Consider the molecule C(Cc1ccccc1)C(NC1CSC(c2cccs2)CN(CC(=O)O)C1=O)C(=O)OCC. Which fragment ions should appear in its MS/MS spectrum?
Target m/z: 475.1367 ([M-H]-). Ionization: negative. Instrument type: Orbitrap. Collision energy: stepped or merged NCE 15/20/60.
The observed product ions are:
- abundant (> 30 %): 287.1027 [C15H15N2O4-]; 243.1128 [C14H15N2O2-]; 140.9833
- less abundant (5–30 %): 152.0587
- low abundance (≤ 5 %): 124.0224 [C6H6NS-]; 323.1211 [C19H19N2OS-]; 109.0114 [C6H5S-]; 82.9957 [C4H3S-]; 139.9756 [C6H4S2-]
